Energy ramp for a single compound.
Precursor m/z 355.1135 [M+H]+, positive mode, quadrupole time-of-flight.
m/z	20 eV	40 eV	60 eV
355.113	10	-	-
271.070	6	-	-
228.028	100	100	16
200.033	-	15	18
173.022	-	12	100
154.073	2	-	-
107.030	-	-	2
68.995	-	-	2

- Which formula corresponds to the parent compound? C14H13F3N6O2
- Structural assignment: CC(NC(=O)c1cc2ccc(OC(F)(F)F)cc2[nH]1)c1nnnn1C
